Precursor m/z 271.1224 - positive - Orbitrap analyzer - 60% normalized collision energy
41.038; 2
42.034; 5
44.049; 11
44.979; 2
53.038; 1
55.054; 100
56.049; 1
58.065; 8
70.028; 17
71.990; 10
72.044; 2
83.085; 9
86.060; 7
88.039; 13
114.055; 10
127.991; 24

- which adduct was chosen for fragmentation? [M+H]+
- Formula: C11H18N4O2S
- Which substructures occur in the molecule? urea, morpholine
- Which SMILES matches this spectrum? CC(C)CC1COCCN1C(=O)Nc1cnns1
- Substance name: 3-(2-methylpropyl)-N-(1,2,3-thiadiazol-5-yl)morpholine-4-carboxamide
